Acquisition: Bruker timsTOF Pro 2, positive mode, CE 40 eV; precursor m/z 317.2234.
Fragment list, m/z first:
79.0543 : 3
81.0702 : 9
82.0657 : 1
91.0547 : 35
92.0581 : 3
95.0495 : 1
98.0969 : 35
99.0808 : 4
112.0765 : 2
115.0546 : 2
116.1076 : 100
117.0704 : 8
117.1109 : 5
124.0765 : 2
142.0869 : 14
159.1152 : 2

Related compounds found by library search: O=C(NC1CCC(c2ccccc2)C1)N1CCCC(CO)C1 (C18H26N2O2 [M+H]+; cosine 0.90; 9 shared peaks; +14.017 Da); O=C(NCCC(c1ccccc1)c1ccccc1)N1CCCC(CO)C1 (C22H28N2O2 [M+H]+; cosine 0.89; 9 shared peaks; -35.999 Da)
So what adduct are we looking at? [M+H]+
Which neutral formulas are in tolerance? C19H28N2O2 (+3.3 ppm), C14H28F4N2O (+7.4 ppm), C12H25FN8O (+8.2 ppm), C16H29F5 (-8.9 ppm); 13 CHNOPSFCl formulas within 10 ppm
What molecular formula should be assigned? C19H28N2O2
Count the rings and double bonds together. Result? 7
Proposed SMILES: O=C(NCC1(Cc2ccccc2)CCC1)N1CCC(CO)CC1
